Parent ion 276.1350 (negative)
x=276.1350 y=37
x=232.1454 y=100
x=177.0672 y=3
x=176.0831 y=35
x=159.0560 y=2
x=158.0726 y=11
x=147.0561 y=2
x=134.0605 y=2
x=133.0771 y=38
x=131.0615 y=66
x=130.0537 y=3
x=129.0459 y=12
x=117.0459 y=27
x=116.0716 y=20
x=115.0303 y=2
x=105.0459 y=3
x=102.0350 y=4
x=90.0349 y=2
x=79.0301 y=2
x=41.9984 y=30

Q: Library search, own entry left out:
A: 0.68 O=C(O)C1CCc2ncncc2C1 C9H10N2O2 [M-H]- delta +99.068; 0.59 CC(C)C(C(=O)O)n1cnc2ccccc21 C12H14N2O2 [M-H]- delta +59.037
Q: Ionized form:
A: [M-H]-
Q: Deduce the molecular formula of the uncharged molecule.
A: C14H19N3O3
Q: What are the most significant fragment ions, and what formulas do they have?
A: 232.1454 C13H18N3O-, 133.0771 C8H9N2-, 131.0615 C8H7N2-
Q: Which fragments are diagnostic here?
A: 41.9984 = cyanate
Q: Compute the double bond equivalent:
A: 7
Q: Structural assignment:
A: O=C(O)CCCCNC(=O)C1CCc2ncncc2C1
Q: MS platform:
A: Orbitrap ID-X, MSn scans merged into one pseudo-MS2
Q: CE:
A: NCE 20/30/40/45/60 merged
